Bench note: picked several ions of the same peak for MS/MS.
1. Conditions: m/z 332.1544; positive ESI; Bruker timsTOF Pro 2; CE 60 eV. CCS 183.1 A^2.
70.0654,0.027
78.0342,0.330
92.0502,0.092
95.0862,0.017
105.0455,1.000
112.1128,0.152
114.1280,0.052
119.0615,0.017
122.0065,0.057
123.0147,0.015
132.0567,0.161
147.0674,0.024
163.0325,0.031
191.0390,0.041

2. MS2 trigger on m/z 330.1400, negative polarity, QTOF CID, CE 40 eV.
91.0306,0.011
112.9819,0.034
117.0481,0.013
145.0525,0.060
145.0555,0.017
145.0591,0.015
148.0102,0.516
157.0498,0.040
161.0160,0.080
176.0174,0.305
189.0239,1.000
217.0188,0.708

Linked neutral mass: 331.1471 from 332.1544 as [M+H]+; 331.1473 from 330.1400 as [M-H]-
1. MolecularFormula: C16H21N5OS
2. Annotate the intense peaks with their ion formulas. from the [M-H]- precursor, 217.0188 C9H5N4OS-; 189.0239 C8H5N4S-; 145.0525 C7H5N4-
3. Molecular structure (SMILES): CC1CCCC(C)N1C(=O)CSc1n[nH]c(-c2ccccn2)n1
4. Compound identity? 1-(2,6-dimethylpiperidin-1-yl)-2-{[5-(pyridin-2-yl)-1H-1,2,4-triazol-3-yl]sulfanyl}ethan-1-one
